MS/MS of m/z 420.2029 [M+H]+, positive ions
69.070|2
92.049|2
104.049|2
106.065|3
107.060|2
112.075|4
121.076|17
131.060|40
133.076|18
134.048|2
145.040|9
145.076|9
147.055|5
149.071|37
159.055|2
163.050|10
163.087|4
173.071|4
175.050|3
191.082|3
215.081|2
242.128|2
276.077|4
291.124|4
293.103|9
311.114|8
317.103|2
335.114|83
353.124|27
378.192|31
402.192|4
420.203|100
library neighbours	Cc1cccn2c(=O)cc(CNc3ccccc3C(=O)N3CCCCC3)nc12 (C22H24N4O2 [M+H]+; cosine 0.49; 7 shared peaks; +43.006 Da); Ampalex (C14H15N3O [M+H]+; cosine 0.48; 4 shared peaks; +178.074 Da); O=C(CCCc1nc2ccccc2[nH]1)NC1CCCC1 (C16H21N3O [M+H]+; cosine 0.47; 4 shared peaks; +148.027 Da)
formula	C23H25N5O3
rdbe	14
groups	amide, benzene ring, piperidine, pyrazole
smiles	CC(=O)Nc1ccc(NC(=O)Cn2nc(C(=O)N3CCCCC3)c3ccccc32)cc1
name	N-(4-ACETAMIDOPHENYL)-2-[3-(PIPERIDINE-1-CARBONYL)-1H-INDAZOL-1-YL]ACETAMIDE
instrument	Orbitrap ID-X
collision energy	merged NCE 20/30/60
